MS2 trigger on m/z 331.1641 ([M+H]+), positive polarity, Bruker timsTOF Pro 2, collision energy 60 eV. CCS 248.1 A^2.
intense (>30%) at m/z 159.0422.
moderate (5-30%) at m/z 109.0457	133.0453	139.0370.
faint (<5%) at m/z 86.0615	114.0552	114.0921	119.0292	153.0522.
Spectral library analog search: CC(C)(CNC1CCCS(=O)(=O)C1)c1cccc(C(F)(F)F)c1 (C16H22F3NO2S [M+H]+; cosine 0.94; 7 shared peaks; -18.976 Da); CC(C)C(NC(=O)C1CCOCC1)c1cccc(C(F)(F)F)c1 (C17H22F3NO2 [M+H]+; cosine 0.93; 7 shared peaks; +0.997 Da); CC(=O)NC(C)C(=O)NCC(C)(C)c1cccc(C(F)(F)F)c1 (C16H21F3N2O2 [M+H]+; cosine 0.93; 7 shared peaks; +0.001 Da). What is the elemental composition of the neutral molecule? C16H21F3N2O2. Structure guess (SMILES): CC(CC(N)=O)C(=O)NC(c1cccc(C(F)(F)F)c1)C(C)C.
